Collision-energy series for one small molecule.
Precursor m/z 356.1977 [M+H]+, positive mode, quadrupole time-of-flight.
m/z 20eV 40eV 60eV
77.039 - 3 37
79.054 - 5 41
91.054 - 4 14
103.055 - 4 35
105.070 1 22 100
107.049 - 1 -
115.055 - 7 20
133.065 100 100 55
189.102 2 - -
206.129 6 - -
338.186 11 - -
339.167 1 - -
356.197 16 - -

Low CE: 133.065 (C9H9O+) most intense. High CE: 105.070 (C8H9+) most intense.
Which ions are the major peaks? 338.186 C20H24N3O2+; 133.065 C9H9O+; 115.055 C9H7+; 105.070 C8H9+; 103.055 C8H7+; 91.054 C7H7+; 79.054 C6H7+; 77.039 C6H5+. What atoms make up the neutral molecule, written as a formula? C20H25N3O3. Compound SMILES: CCc1ccccc1C(=O)NCC1CC(c2nc(C3CC3)no2)CC1O.
